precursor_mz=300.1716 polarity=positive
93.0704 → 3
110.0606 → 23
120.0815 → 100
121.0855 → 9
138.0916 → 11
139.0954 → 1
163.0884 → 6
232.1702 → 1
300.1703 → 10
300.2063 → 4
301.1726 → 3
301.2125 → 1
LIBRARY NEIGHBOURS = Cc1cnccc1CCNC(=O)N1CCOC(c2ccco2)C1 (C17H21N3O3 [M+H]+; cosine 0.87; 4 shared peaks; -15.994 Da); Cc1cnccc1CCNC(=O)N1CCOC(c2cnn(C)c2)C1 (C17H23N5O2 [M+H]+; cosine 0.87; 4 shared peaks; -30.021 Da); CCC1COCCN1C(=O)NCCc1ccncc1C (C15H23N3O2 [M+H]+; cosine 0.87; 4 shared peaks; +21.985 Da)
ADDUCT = [M+H-H2O]+
NEUTRAL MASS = 317.1739
FORMULA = C17H23N3O3
SMILES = C(O)c1ccccc1CNC(=O)NCc1c(CC)noc1CC
INSTRUMENT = Bruker timsTOF Pro 2
COLLISION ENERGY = 20 eV
CCS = 173.2
